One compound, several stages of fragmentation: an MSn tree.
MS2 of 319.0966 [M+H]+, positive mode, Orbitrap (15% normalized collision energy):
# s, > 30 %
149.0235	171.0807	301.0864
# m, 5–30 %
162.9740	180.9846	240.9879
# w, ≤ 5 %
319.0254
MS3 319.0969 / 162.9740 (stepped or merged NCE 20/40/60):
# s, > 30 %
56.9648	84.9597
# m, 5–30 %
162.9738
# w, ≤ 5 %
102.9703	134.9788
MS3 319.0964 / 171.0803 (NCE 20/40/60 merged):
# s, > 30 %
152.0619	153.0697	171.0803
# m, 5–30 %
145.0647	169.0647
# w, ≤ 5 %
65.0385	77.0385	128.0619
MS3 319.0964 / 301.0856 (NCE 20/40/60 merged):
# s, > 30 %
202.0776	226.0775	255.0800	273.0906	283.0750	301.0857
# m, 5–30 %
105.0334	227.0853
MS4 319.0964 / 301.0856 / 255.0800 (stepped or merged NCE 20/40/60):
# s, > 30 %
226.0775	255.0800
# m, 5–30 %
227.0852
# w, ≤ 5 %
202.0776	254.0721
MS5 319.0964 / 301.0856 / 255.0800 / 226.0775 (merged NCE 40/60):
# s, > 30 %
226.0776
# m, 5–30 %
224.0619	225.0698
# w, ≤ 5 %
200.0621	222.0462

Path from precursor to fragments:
C20H15O4+, minus C8H4O3 gives C12H11O+
C20H15O4+, minus H2O gives C20H13O3+, minus CH2O2 gives C19H11O+, minus CHO gives C18H10+
Q: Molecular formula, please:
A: C20H14O4
Q: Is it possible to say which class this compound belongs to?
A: Benzene and substituted derivatives / Benzophenones
Q: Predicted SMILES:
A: O=C(O)c1ccccc1C(=O)c1ccc(O)c(-c2ccccc2)c1
Q: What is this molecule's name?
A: Fendizoic acid
